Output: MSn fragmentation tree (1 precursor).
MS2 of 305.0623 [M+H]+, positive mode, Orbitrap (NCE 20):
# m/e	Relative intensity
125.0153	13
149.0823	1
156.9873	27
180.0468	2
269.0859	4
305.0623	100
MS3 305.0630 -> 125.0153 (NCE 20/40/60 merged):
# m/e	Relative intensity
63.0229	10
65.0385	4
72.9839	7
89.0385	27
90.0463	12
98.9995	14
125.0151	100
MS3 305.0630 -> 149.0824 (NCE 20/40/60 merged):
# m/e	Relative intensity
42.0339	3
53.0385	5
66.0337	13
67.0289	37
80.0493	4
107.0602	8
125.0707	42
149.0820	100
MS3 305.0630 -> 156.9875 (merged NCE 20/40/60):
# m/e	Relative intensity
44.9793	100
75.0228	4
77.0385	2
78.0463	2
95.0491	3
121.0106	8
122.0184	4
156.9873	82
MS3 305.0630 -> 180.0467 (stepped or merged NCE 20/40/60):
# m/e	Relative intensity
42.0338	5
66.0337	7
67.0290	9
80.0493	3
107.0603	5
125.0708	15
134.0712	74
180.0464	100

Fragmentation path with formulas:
C14H14ClN4S+ -(C7H8N4S)-> C7H6Cl+
C14H14ClN4S+ -(C7H5ClS)-> C7H9N4+
C14H14ClN4S+ -(C7H8N4)-> C7H6ClS+
C14H14ClN4S+ -(C7H6Cl)-> C7H8N4S+
Question: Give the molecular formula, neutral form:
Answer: C14H13ClN4S
Question: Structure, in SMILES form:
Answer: Cc1cc(C)n2c(SCc3ccccc3Cl)nnc2n1
Question: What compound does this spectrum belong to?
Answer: 3-[(2-chlorobenzyl)thio]-5,7-dimethyl[1,2,4]triazolo[4,3-a]pyrimidine
